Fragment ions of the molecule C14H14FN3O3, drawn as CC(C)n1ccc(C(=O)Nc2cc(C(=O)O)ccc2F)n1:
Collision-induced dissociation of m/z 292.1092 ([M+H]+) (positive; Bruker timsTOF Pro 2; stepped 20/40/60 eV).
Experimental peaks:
95.025|85 = C4H3N2O+
110.040|2 = C6H5FN+
137.071|100 = C7H9N2O+
138.035|10 = C7H5FNO+
